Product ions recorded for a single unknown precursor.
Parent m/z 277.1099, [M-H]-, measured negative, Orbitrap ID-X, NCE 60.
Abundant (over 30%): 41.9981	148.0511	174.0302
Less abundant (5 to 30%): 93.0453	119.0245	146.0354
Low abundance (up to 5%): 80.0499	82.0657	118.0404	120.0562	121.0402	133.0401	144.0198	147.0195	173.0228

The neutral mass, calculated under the [M-H]- assumption, is 277.1099 + 1.0073 = 278.1172 Da.
My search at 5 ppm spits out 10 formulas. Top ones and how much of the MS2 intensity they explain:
C16H14N4O +1.5 ppm, 77%
C8H15F5N4O +2.1 ppm, 26%
C13H15FN4O2 -2.6 ppm, 100%
C8H18N6O3S +3.8 ppm, 33%
C14H19N2O2P -4.5 ppm, 42%
Under C13H15FN4O2, m/z 174.0302 reads as C8H4N3O2-; under C16H14N4O it has no valid formula.
Most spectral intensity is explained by C13H15FN4O2; it sits at -2.6 ppm with RDBE 8.
Product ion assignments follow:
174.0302 C8H4N3O2-, loss of C5H10FN
148.0511 C7H6N3O-, loss of C6H8FNO
146.0354 C7H4N3O-, loss of C6H10FNO
121.0402 C6H5N2O-, loss of C7H9FN2O
119.0245 C6H3N2O-, loss of C7H11FN2O
93.0453 C5H5N2-, loss of C8H9FN2O2
41.9981 CNO-, loss of C12H14FN3O; cyanate
Assign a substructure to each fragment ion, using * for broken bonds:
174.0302 *C(=O)Nc1cnc2c(c1)CNC2=O
148.0511 *Nc1cnc2c(c1)CNC2=O
146.0354 *Nc1cnc2c(c1)CNC2=O
Candidate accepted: c1c(NC(=O)N2CCCC(F)C2)cnc2c1CNC2=O, C13H15FN4O2.
